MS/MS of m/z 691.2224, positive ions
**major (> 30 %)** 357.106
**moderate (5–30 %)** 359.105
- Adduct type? [2M+Na]+
- What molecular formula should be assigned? C14H20F2N2O3S
- MS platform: Bruker timsTOF Pro 2
- CE: 40 eV
- Collision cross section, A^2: 244.1
